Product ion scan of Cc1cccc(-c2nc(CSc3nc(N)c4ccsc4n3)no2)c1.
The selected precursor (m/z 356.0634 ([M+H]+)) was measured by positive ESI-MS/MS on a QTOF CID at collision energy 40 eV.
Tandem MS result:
184.000,100.0 = C6H6N3S2+
118.066,68.4
135.002,29.4 = C6H3N2S+
119.050,26.5
137.017,22.5 = C6H5N2S+
166.974,21.8 = C6H3N2S2+
150.013,21.1 = C6H4N3S+
91.055,18.5 = C7H7+
